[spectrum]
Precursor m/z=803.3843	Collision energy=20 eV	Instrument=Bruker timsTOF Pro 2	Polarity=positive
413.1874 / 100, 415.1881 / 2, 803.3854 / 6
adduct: [2M+Na]+
neutral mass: 390.1977
formula: C21H30N2O3S
